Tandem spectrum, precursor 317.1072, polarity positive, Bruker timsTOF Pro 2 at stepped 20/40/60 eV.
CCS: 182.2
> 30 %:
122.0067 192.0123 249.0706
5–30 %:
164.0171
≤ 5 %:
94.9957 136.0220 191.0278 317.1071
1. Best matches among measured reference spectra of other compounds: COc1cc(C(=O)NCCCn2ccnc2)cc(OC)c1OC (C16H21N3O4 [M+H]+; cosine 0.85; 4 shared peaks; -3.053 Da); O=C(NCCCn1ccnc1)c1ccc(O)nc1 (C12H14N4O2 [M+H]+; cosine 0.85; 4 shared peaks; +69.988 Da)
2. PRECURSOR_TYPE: [M+H]+
3. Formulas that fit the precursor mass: C15H16N4O2S (+1.7 ppm), C10H11F3N8O (-2.7 ppm), C12H20ClF3N2S (+3.6 ppm), C14H20O6S (+5.9 ppm), C19H18ClFO (-9.8 ppm); 61 CHNOPSFCl formulas within 10 ppm
4. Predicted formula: C15H16N4O2S
5. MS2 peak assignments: 249.0706 C12H13N2O2S+; 192.0123 C9H6NO2S+; 122.0067 C6H4NS+
6. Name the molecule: N-[1-(1H-imidazol-1-yl)propan-2-yl]-3-oxo-3,4-dihydro-2H-1,4-benzothiazine-6-carboxamide
7. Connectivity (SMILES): CC(Cn1ccnc1)NC(=O)c1ccc2c(c1)NC(=O)CS2
